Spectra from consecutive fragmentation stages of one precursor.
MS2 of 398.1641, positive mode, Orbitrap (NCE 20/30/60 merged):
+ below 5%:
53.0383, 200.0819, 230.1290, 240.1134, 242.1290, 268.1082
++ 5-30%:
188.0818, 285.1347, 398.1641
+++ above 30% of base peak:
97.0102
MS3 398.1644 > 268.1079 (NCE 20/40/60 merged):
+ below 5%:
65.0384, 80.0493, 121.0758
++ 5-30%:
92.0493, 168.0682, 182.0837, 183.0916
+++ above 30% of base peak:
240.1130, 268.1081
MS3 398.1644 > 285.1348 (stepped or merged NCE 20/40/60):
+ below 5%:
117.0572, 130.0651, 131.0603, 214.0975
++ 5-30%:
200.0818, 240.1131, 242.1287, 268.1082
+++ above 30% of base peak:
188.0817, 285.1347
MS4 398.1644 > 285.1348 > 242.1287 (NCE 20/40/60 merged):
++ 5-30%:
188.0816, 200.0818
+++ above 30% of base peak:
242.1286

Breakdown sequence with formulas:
C20H24N5O2S+ -(C5H10N2S)-> C15H14N3O2+
C20H24N5O2S+ -(C5H7NS)-> C15H17N4O2+ -(CHNO)-> C14H16N3O+
{"adduct": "[M+H]+", "formula": "C20H23N5O2S", "smiles": "Cn1nc(C2CCCN(C(=O)NCc3cccs3)C2)n(-c2ccccc2)c1=O"}
